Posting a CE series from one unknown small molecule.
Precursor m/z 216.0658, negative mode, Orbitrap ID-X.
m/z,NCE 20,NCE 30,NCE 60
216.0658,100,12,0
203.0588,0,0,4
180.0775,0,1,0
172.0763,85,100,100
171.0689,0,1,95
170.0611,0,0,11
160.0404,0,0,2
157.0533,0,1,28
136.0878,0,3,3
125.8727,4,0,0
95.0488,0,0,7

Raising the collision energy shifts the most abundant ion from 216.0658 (C12H10NO3-) to 172.0763 (C11H10NO-).
Adduct: [M-H]-
Fragments: 172.0763 C11H10NO-; 171.0689 C11H9NO-; 170.0611 C11H8NO-; 157.0533 C10H7NO-
Formula: C12H11NO3
Smiles: Cc1cc(C)c2[nH]cc(C(=O)O)c(=O)c2c1
